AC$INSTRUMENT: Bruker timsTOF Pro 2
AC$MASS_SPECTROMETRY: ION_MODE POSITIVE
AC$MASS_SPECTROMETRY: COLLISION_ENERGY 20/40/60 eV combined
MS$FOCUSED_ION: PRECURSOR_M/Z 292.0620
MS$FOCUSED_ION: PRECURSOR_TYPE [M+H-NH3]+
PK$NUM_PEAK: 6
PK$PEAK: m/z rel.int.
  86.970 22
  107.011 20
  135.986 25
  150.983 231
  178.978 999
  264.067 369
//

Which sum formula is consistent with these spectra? C12H15F3N2O2S
What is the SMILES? O=C(N)C(NC(=O)c1cscc1C(F)(F)F)C(C)(C)C
What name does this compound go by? (2S)-3,3-dimethyl-2-{[4-(trifluoromethyl)thiophen-3-yl]formamido}butanamide
